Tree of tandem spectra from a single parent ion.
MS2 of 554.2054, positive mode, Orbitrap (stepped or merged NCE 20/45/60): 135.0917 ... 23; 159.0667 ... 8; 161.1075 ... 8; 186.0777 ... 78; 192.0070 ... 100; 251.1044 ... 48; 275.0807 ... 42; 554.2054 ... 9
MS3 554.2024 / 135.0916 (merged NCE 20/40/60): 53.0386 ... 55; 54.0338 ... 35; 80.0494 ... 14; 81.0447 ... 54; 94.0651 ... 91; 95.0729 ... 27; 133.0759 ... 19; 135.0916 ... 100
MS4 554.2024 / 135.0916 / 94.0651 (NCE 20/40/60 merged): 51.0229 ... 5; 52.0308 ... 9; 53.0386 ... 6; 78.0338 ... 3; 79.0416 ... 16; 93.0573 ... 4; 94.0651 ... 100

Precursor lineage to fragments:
C26H24F4N9O+, minus C18H13F4N7O gives C8H11N2+, minus C2H3N gives C6H8N+
adduct	[M+H]+
formula	C26H23F4N9O
class	Pyridines and derivatives / Pyridinecarboxylic acids and derivatives
name	Itacitinib
smiles	N#CCC1(n2cc(-c3ncnc4[nH]ccc34)cn2)CN(C2CCN(C(=O)c3ccnc(C(F)(F)F)c3F)CC2)C1
